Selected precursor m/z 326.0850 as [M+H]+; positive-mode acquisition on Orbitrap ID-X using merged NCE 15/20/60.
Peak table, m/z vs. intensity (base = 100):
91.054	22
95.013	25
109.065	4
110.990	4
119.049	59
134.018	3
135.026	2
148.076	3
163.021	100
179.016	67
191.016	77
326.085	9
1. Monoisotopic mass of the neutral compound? 325.0773
2. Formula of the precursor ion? C18H16NO3S+
3. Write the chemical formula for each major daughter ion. 191.016 C10H7O2S+; 179.016 C9H7O2S+; 163.021 C9H7OS+
4. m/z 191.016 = C10H7O2S+
5. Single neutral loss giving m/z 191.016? C8H9NO
6. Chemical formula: C18H15NO3S
7. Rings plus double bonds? 12
8. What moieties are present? amide, ketone, benzene ring, furan, thiophene
9. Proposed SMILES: Cc1ccccc1C(=O)NCc1ccc(C(=O)c2ccco2)s1
